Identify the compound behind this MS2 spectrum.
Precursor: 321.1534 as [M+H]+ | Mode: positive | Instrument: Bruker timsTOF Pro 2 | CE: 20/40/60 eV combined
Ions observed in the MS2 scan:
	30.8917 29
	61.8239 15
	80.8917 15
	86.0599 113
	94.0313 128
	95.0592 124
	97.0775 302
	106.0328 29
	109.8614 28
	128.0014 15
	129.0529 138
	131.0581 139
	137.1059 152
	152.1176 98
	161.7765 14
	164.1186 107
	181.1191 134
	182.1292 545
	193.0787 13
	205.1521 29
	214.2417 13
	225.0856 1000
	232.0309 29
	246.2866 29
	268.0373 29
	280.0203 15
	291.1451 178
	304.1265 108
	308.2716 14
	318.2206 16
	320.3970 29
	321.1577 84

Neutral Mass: 320.1460
Precursor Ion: C13H20F3N4O2+
Fragments: 225.0856 C8H12F3N2O2+; 182.1292 C9H16N3O+; 97.0775 C5H9N2+
Formula: C13H19F3N4O2
Smiles: Cc1c(C2OCCC2NC(=O)NC(C)C(F)(F)F)cnn1C
